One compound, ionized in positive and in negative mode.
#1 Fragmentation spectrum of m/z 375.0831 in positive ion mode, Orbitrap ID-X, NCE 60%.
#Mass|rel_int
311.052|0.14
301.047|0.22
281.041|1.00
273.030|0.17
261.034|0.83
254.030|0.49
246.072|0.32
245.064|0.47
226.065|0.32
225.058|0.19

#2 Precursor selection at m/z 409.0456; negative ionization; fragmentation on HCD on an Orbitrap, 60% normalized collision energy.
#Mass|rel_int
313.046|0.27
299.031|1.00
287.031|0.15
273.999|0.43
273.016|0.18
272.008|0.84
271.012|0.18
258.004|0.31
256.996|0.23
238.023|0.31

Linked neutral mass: 374.0758 from 375.0831 as [M+H]+, 374.0762 from 409.0456 as [M+Cl]-
- Candidate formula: C15H14ClF3N4O2
- Annotate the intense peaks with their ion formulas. from the [M+H]+ precursor, 301.047 C12H9ClF3N4+, 254.030 C11H7ClF2N3+, 245.064 C12H7F2N4+
- Tentative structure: Cc1[nH]c2c(N3CCOC(CO)C3)c(C#N)c(C(F)(F)F)nc2c1Cl
